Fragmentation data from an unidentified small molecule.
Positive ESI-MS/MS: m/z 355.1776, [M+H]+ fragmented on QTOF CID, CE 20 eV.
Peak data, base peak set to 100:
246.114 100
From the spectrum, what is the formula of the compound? C19H22N4O3. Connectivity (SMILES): O=C(c1ccc2c(c1)OCCO2)N1CCCC1Cn1cc(C2CC2)nn1.
